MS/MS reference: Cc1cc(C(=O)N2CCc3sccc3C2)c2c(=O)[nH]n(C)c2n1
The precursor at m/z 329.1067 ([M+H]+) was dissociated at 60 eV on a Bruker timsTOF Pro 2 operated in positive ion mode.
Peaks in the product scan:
**intense** 77.0387 79.0543 92.0494 105.0450 106.0529 107.0604 123.0267 134.0716 149.0589 162.0662 163.0745
**moderate** 80.0496 93.0448 97.0107 109.0399 120.0450 121.0762 125.0232 190.0616 219.0889
CCS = 177.0
